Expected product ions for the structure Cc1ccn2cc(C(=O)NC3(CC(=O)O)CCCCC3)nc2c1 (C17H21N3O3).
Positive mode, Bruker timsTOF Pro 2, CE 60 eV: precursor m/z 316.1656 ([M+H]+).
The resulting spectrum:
peak 77.039 I=32 "C6H5+" / peak 78.034 I=2 / peak 79.055 I=14 "C6H7+" / peak 81.070 I=15 "C6H9+" / peak 95.086 I=6 "C7H11+" / peak 104.050 I=45 "C7H6N+" / peak 131.061 I=96 "C8H7N2+" / peak 158.072 I=2 "C9H8N3+" / peak 159.056 I=100 "C9H7N2O+" / peak 177.067 I=3
CCS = 179.1
